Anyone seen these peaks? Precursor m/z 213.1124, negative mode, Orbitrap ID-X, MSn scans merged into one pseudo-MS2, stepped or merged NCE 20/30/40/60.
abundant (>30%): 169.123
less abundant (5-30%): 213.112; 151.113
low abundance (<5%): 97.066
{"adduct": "[M-H]-", "formula": "C11H18O4", "class": "Fatty Acyls / Fatty acids and conjugates", "smiles": "O=C(O)C=CCCCCCCCC(=O)O", "name": "(E)-2-Undecenedioic acid"}
